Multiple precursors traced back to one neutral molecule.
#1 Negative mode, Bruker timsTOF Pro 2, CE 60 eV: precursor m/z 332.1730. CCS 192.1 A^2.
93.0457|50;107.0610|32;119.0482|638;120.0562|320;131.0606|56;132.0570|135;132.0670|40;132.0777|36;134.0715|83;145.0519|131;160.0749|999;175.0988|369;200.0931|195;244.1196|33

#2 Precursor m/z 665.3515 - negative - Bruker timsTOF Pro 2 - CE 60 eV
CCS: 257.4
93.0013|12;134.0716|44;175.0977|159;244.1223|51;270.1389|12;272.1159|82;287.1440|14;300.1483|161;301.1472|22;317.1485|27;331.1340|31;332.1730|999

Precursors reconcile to 333.1803 from 332.1730 as [M-H]-; 333.1794 from 665.3515 as [2M-H]-.
1. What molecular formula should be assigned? C16H23N5O3
2. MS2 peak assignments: from the [M-H]- precursor, 200.0931 C10H10N5-; 175.0988 C9H11N4-; 134.0715 C7H8N3-; 132.0570 C7H6N3-; 120.0562 C6H6N3-
3. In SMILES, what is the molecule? COC1CCOCC1NC(=O)c1cc(-c2c(C)nn(C)c2C)n[nH]1
